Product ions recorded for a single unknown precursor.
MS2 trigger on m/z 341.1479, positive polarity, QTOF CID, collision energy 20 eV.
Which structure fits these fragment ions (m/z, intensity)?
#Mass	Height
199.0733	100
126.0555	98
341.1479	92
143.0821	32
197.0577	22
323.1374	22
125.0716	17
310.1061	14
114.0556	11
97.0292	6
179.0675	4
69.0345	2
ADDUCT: [M+H]+
FORMULA: C17H19F3N2O2
SMILES: CNC(=O)C1(C(=O)NC2CC(c3ccc(C(F)(F)F)cc3)C2)CC1
